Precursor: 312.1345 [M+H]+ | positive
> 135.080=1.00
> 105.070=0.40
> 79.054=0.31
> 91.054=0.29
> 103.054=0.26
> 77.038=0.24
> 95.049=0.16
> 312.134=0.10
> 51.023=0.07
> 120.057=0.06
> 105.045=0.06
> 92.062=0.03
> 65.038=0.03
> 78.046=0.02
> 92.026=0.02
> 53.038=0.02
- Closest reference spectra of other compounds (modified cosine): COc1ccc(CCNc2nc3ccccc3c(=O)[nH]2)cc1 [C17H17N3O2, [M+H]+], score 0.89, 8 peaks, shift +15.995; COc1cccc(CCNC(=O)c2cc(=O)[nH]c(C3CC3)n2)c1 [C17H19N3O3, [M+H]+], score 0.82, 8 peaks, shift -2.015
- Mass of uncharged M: 311.1270
- Best-fit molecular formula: C17H17N3O3
- Determine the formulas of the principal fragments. 135.080 C9H11O+; 105.070 C8H9+; 79.054 C6H7+
- Notable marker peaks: 91.054 = benzyl/tropylium; 77.038 = phenyl
- Identify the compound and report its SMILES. COc1ccc(CCn2cc(-c3nc(C)no3)ccc2=O)cc1
- Instrument: Orbitrap ID-X, MSn scans merged into one pseudo-MS2
- Energy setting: stepped or merged NCE 15/20/40/60
